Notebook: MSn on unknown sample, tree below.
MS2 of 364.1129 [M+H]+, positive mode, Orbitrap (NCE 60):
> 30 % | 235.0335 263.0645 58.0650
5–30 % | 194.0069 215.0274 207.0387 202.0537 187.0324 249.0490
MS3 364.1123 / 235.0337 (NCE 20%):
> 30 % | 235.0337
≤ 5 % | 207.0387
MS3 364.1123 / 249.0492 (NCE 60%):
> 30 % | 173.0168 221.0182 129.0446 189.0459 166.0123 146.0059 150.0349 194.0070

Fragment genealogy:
C17H19FN3O3S+, minus C6H11NO2 gives C11H8FN2OS+
C17H19FN3O3S+, minus C5H9NO2 gives C12H10FN2OS+
Formula	C17H18FN3O3S
Smiles	CN1CCN(c2c(F)cc3c(=O)c(C(=O)O)cn4c3c2SCC4)CC1
Name	Rufloxacin
